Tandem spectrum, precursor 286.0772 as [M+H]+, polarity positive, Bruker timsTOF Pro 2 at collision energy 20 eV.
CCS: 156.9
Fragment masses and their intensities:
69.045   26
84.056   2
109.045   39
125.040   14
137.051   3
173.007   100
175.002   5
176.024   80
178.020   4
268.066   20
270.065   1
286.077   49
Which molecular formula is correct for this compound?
C10H12FN5O2S
2D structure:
Cc1cccc(F)c1S(=O)(=O)NCc1nnn(C)n1
